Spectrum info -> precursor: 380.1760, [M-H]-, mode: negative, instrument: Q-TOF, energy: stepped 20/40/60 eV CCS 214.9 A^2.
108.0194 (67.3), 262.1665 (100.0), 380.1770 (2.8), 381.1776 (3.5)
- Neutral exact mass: 381.1835
- Possible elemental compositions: C17H27N5O3S (-0.5 ppm), C12H27F4N5O2S (+2.9 ppm), C24H28ClNO (-7.0 ppm), C19H25F2N3O3 (-8.2 ppm); 64 CHNOPSFCl formulas within 10 ppm
- Deduce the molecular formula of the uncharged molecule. C17H27N5O3S
- Predicted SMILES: O=C(Nc1ccnn1C1CCS(=O)(=O)C1)N1CCN(C2CCCC2)CC1
